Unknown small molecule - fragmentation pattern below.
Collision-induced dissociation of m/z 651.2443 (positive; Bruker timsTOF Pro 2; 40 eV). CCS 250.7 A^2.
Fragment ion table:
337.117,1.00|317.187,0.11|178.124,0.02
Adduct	[2M+Na]+
Formula	C17H18N2O4
Name	N-(3-methoxyphenyl)-2-[(2-methoxyphenyl)formamido]acetamide
Smiles	COc1cccc(NC(=O)CNC(=O)c2ccccc2OC)c1
